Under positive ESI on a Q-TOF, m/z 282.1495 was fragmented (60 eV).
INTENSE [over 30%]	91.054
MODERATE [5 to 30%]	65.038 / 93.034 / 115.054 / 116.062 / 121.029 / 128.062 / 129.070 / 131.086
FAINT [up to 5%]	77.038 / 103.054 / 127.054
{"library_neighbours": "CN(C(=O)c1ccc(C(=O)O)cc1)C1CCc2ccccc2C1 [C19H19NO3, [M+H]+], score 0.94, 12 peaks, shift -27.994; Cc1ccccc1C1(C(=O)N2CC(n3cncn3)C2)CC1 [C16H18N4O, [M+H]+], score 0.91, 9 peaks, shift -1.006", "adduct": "[M+H]+", "formula": "C18H19NO2", "fragments": "116.062 C9H8+; 115.054 C9H7+; 91.054 C7H7+", "smiles": "CN(C(=O)c1ccccc1O)C1CCc2ccccc2C1"}
